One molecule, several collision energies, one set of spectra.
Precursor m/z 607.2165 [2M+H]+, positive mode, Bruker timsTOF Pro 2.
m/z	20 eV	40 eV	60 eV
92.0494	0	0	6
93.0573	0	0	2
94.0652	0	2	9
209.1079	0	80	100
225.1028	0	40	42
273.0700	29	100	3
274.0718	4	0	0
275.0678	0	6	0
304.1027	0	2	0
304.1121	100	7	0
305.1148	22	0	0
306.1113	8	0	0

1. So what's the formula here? C15H17N3O2S
2. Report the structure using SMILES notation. CNS(=O)(=O)c1ccc2c(c1)CCN2Cc1cccnc1
